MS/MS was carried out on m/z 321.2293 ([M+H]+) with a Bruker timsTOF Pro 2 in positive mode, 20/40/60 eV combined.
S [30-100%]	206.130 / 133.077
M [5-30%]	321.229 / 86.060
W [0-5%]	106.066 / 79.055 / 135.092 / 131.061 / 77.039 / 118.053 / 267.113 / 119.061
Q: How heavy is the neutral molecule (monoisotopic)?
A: 320.2212
Q: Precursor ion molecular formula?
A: C17H29N4O2+
Q: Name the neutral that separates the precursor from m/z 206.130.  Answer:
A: C6H13NO
Q: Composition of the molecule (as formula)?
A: C17H28N4O2
Q: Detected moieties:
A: amide; pyrazole
Q: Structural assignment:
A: CCC(CC)C(=O)NC1CCCc2cn(CC(=O)N(C)C)nc21
